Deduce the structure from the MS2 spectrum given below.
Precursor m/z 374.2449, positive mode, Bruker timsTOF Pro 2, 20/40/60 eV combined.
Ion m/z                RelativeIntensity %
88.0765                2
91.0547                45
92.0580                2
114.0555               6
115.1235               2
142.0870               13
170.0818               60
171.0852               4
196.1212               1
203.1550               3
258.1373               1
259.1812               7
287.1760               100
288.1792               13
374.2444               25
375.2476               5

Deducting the [M+H]+ adduct from the precursor gives 374.2449 - 1.0073 = 373.2376 Da.
Candidate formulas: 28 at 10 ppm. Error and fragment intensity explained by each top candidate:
C14H31N9OS +1.1 ppm, 87%
C21H31N3O3 +2.9 ppm, 92%
C15H32N7O2P +5.7 ppm, 69%
The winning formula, C21H31N3O3, shows a +2.9 ppm deviation and RDBE 8.
Product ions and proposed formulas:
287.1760 C17H23N2O2+, loss of morpholine (C4H9NO)
259.1812 C16H23N2O+, loss of C5H9NO2
203.1550 C13H19N2+, loss of C8H13NO3
170.0818 C8H12NO3+, loss of C13H20N2
142.0870 C7H12NO2+, loss of C14H20N2O
114.0555 C5H8NO2+, loss of C16H24N2O
91.0547 C7H7+, loss of C14H25N3O3; benzyl/tropylium
Substructures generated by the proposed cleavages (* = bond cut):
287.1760 *C(=O)CCC(=O)N1CCN(Cc2ccccc2)C(CC)C1
259.1812 *CCC(=O)N1CCN(Cc2ccccc2)C(CC)C1
203.1550 *N1CCN(Cc2ccccc2)C(CC)C1
170.0818 *C(=O)CCC(=O)N1CCOCC1
The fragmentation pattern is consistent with CCC1CN(C(=O)CCC(=O)N2CCOCC2)CCN1Cc1ccccc1, formula C21H31N3O3.
